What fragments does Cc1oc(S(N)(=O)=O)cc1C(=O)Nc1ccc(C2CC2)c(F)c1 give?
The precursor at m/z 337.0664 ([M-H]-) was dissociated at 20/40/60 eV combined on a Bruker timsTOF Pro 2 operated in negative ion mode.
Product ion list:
#mz,RelativeIntensity,assignment
61.9710,99,NOS-
63.9629,49,O2S-
77.9652,35,NO2S-
79.9814,564,H2NO2S-
150.0729,35,C9H9FN-
200.0886,32,C13H11FN-
212.0883,63,C14H11FN-
228.0838,246,C14H11FNO-
255.0712,38,
256.0787,1000,C15H11FNO2-
337.0682,277,C15H14FN2O4S-
